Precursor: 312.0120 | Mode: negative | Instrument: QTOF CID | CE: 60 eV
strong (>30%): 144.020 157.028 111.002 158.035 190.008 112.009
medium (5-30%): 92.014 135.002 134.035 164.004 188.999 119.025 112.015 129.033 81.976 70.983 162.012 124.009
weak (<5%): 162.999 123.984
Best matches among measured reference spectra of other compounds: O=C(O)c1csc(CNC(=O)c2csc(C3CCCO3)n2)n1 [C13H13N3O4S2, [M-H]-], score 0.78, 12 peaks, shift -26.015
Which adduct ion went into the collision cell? [M-H]-
Neutral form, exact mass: 313.0191
Candidate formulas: C11H11N3O4S2 (+0.6 ppm), C8H12FN3O5S2 (-3.1 ppm), C13H13Cl2N3S (-4.6 ppm); 77 CHNOPSFCl formulas within 10 ppm
Molecular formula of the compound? C11H11N3O4S2
Enter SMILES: COCc1nc(C(=O)NCc2nc(C(=O)O)cs2)cs1
Putative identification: 2-({[2-(methoxymethyl)-1,3-thiazol-4-yl]formamido}methyl)-1,3-thiazole-4-carboxylic acid
